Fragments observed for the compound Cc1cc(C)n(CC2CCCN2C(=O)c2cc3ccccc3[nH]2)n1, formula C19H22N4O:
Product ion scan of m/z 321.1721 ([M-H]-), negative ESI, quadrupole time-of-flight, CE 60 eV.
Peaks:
dominant, >30%: 95.0612 / 116.0494. intermediate, 5-30%: 117.0450.
Ion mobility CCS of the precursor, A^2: 181.4
